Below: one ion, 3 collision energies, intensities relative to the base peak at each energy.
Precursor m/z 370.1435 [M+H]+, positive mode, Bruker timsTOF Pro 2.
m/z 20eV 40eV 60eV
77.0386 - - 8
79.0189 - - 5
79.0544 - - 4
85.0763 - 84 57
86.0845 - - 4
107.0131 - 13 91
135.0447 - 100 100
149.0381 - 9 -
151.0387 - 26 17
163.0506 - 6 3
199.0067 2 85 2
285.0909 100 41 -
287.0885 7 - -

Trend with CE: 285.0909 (C12H17N2O4S+) dominant early, 135.0447 (C8H7O2+) dominant late.
Formula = C16H23N3O5S
Smiles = CCCNC(=O)N1CCN(S(=O)(=O)c2ccc3c(c2)OCCO3)CC1
